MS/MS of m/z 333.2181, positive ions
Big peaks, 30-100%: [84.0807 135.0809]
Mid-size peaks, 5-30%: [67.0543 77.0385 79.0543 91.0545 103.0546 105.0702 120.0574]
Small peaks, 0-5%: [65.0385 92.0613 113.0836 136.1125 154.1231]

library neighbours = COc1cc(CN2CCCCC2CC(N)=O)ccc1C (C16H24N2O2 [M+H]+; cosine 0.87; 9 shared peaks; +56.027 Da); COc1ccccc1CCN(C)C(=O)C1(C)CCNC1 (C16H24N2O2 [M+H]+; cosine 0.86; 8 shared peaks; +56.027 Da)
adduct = [M+H]+
neutral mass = 332.2100
candidate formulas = C19H28N2O3 (+2.5 ppm), C17H25FN6 (-5.0 ppm), C19H28F4 (-5.7 ppm), C14H26F2N6O (-8.4 ppm); 19 CHNOPSFCl formulas within 10 ppm
formula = C19H28N2O3
fragments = 135.0809 C9H11O+; 120.0574 C8H8O+; 105.0702 C8H9+; 84.0807 C5H10N+; 67.0543 C5H7+
diagnostic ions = 91.0545 = benzyl/tropylium; 77.0385 = phenyl
smiles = COc1cc(CC(=O)NC2CCCC2N2CCC(O)C2)ccc1C
name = N-[(1R,2S)-2-(3-hydroxypyrrolidin-1-yl)cyclopentyl]-2-(3-methoxy-4-methylphenyl)acetamide
instrument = Bruker timsTOF Pro 2
collision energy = 60 eV
ccs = 187.5
